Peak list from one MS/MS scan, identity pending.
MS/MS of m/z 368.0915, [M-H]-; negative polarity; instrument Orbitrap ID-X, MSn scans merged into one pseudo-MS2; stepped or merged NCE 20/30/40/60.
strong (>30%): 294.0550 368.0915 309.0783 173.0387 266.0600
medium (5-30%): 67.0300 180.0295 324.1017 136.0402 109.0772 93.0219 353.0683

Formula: C15H19N3O6S
Smiles: COc1cc(C(=O)O)cc(NS(=O)(=O)c2cnn(C(C)C)c2)c1OC
